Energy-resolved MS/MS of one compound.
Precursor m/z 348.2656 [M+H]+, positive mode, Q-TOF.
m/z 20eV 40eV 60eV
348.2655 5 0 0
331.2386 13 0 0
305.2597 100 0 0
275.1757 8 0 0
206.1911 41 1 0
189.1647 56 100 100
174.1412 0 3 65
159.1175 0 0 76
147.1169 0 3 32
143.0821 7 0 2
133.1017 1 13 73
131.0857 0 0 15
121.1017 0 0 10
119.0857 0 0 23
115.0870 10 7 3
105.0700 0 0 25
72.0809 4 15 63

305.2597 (C19H33N2O+) is most intense at low collision energy but is overtaken by 189.1647 (C14H21+) at high collision energy.
Determine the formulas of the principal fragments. 331.2386 C20H31N2O2+, 305.2597 C19H33N2O+, 206.1911 C14H24N+, 189.1647 C14H21+, 174.1412 C13H18+, 159.1175 C12H15+, 147.1169 C11H15+, 133.1017 C10H13+
Identify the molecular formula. C20H33N3O2
Compound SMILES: Cc1cc(C(C)(C)C)cc(C)c1CCNC(=O)C(NC(N)=O)C(C)C
